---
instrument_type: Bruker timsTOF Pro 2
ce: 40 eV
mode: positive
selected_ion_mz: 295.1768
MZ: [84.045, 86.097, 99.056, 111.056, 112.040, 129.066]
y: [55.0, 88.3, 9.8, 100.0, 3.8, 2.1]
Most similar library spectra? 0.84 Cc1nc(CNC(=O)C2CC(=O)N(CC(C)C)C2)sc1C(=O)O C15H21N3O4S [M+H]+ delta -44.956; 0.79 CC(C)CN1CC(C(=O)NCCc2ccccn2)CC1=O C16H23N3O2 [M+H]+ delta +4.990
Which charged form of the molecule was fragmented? [M+H]+
Identify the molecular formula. C14H22N4O3
Identify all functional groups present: amide; lactam
Resolved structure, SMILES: Cc1noc(CCNC(=O)C2CC(=O)N(CC(C)C)C2)n1
